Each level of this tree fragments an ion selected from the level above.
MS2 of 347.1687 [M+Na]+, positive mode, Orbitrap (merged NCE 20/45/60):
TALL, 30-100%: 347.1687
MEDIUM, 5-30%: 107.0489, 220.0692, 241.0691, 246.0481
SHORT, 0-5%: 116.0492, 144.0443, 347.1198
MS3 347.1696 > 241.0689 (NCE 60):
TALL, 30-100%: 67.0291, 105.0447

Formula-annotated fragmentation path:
C15H24N4NaO4+ -(C5H14O2)-> C10H10N4NaO2+
Formula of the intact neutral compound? C15H24N4O4
In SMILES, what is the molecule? COC(=O)c1c(NC(=O)NCCCC(C)C)nc2n1CCOC2
